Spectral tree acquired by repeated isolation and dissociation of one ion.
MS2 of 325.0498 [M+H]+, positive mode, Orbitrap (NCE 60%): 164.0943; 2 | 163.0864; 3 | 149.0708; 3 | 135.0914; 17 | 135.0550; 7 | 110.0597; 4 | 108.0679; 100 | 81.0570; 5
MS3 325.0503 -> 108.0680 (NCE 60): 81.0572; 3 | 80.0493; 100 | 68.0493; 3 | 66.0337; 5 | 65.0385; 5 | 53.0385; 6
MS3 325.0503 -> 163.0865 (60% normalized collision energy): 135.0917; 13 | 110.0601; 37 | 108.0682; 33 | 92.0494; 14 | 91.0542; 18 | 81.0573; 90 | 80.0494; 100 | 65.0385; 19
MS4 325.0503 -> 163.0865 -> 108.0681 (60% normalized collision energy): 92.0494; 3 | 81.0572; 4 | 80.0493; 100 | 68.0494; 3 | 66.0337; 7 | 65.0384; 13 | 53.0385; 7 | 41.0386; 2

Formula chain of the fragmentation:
C15H15Cl2N2O2+ -(C9H7Cl2O2)-> C6H8N2+
C15H15Cl2N2O2+ -(C6H4Cl2O)-> C9H11N2O+ -(C3H3O)-> C6H8N2+
Which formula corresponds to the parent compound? C15H14Cl2N2O2. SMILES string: Cc1ccnc(NC(=O)C(C)Oc2ccc(Cl)cc2Cl)c1.
